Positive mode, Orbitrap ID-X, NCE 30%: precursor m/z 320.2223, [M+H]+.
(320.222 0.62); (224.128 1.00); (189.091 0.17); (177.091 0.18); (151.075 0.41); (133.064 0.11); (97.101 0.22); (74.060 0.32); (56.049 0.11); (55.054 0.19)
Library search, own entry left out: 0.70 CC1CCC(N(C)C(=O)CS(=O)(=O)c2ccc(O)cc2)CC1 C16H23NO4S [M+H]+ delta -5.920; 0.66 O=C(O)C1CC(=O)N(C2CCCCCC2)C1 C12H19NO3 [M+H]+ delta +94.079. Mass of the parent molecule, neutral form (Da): 319.2147. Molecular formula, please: C19H29NO3. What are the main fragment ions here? 224.128 C12H18NO3+, 189.091 C12H13O2+, 177.091 C11H13O2+, 151.075 C9H11O2+, 133.064 C9H9O+, 97.101 C7H13+, 74.060 C3H8NO+, 55.054 C4H7+. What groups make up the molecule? ketone; alcohol; secondary amine; benzene ring. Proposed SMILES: CCC(=O)c1ccc(OCC(O)CNC2CCCCCC2)cc1.
